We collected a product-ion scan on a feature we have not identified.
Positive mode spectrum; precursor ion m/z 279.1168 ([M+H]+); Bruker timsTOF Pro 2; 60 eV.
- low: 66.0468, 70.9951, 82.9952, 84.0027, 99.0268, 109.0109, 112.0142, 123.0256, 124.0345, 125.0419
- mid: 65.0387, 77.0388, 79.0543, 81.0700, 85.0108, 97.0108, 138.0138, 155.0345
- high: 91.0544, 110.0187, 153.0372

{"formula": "C14H18N2O2S", "smiles": "CCc1cc(C(=O)N(C)Cc2cc(C)on2)sc1C"}
